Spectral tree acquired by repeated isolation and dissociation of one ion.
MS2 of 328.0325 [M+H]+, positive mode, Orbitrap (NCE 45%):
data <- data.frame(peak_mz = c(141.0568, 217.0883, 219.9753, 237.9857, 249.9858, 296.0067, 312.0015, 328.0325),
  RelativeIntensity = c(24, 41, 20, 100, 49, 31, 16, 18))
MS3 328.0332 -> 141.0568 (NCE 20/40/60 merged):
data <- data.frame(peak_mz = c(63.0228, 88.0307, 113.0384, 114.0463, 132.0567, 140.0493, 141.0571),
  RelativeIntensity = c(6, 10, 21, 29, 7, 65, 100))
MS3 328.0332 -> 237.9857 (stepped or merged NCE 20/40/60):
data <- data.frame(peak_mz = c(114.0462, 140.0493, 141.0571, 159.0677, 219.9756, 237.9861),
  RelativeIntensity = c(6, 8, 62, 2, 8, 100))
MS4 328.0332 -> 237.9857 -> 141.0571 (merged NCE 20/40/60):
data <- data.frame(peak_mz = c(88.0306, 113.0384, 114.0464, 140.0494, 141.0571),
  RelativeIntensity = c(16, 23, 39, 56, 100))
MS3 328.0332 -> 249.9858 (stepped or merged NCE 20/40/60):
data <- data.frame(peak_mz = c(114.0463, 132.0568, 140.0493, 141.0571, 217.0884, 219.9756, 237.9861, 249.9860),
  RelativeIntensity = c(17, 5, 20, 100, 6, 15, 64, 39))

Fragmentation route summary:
C17H15BrNO+ -(C7H8BrO)-> C10H7N+
C17H15BrNO+ -(C7H6)-> C10H9BrNO+ -(BrH2O)-> C10H7N+
C17H15BrNO+ -(C6H6)-> C11H9BrNO+
{"formula": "C17H14BrNO", "smiles": "COc1nc2cc(Br)ccc2cc1Cc1ccccc1"}
